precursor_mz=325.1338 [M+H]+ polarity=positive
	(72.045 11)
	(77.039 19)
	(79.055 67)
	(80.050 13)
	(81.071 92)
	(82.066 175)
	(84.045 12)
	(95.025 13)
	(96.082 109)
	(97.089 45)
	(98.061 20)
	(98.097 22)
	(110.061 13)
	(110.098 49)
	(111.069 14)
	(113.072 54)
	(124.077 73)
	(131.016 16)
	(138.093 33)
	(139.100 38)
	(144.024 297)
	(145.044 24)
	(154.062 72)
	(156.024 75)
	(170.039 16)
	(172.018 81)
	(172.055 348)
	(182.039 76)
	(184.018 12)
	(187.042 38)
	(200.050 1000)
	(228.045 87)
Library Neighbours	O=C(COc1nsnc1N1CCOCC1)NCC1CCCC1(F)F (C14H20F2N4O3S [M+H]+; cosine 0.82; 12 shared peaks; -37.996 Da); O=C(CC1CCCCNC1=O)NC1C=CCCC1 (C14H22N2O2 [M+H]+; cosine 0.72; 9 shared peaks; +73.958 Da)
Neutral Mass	324.1256
Candidate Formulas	C14H20N4O3S (+2.8 ppm), C7H20F3N6O3P (-6.6 ppm), C18H22ClFO2 (-8.4 ppm); 49 CHNOPSFCl formulas within 10 ppm
Formula	C14H20N4O3S
Precursor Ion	C14H21N4O3S+
Fragments	228.045 C8H10N3O3S+; 200.050 C7H10N3O2S+; 182.039 C7H8N3OS+; 172.055 C6H10N3OS+; 144.024 C4H6N3OS+; 96.082 C6H10N+; 82.066 C5H8N+; 81.071 C6H9+
Groups	amide, piperidine, morpholine
Name	1-{3-azabicyclo[4.1.0]heptan-3-yl}-2-{[4-(morpholin-4-yl)-1,2,5-thiadiazol-3-yl]oxy}ethan-1-one
Smiles	O=C(COc1nsnc1N1CCOCC1)N1CCC2CC2C1
Instrument	Bruker timsTOF Pro 2
Collision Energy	40 eV
Ccs	171.3
